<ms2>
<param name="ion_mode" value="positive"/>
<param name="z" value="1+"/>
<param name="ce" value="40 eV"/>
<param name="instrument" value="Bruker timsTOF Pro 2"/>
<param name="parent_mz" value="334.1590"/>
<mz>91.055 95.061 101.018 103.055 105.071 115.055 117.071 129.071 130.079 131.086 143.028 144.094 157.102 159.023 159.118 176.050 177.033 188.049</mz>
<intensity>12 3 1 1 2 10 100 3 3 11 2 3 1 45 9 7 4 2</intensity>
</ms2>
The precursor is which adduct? [M+H]+. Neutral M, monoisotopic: 333.1511. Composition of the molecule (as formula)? C17H23N3O2S. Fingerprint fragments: 91.055 = benzyl/tropylium. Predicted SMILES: Cc1nc(S(=O)(=O)N2CC(C)(C)CC2c2ccccc2)cn1C.
